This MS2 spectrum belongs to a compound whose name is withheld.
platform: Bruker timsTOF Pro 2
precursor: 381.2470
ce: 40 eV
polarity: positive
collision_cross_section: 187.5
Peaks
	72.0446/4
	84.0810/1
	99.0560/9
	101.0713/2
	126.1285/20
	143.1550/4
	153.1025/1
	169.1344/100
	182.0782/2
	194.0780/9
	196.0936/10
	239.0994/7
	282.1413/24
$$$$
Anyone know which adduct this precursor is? [M+H]+. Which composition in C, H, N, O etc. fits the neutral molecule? C20H30F2N4O. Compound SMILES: CC1CCN(CCNC(=O)NCC2CCN(c3ccc(F)c(F)c3)C2)CC1.
